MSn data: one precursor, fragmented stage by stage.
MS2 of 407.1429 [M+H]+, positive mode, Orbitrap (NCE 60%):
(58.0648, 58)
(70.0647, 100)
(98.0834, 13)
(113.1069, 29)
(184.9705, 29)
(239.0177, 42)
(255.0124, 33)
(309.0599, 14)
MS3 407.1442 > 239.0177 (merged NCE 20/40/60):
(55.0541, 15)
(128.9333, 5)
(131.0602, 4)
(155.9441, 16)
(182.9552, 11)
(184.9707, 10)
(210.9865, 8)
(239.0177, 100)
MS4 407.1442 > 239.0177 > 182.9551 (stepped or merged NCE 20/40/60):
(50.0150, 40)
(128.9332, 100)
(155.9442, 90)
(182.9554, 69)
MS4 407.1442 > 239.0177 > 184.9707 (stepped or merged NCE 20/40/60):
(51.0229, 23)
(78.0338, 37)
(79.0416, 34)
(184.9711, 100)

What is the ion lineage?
C19H28BrN4O+ -(C9H16N2O)-> C10H12BrN2+ -(C4H8)-> C6H4BrN2+
C19H28BrN4O+ -(C9H16N2O)-> C10H12BrN2+ -(C4H6)-> C6H6BrN2+
FORMULA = C19H27BrN4O
SMILES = CN1CCN(CC#CCOC2CCN(c3ccncc3Br)CC2)CC1
